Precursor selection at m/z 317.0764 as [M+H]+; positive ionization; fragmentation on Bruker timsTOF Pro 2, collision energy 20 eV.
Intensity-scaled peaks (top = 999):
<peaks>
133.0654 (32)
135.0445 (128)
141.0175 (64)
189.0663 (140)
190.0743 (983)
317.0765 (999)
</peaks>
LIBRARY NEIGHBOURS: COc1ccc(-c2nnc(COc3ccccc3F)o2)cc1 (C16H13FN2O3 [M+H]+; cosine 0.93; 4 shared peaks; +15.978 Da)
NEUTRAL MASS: 316.0682
FORMULA: C16H13FN2O2S
PRECURSOR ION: C16H14FN2O2S+
SMILES: COc1ccc(-c2nnc(CSc3ccc(F)cc3)o2)cc1
